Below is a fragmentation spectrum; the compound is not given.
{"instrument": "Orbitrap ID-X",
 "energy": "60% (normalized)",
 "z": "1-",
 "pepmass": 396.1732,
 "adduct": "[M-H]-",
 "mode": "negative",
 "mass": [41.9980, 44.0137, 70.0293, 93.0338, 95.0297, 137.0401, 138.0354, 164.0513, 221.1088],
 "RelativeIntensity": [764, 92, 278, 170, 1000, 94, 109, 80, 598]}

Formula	C22H24FN3O3
Smiles	O=C(NC1CCN(C(=O)C2NCCOc3ccccc32)CC1)c1ccc(F)cc1
